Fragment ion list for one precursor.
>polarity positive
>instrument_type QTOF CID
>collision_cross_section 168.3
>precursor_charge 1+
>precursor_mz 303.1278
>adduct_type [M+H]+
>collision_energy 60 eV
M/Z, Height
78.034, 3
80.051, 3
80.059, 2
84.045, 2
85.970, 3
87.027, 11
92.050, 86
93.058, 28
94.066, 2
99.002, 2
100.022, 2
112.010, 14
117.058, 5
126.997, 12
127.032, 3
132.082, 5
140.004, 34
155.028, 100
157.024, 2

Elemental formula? C15H18N4OS. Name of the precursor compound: 1-cyclopropyl-3-(5-ethyl-1,3-thiazol-2-yl)-1-[(pyridin-2-yl)methyl]urea. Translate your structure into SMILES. c1ccc(CN(C(=O)Nc2ncc(CC)s2)C2CC2)nc1.
